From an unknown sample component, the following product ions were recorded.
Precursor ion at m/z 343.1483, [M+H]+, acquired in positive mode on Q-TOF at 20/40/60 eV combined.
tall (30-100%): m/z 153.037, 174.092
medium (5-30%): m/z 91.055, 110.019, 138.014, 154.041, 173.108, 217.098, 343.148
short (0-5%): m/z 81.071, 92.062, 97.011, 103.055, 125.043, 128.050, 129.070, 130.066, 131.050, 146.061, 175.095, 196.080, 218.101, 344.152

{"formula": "C19H22N2O2S", "smiles": "CCc1sc(C(=O)NCCN2CCc3ccccc3C2=O)cc1C"}
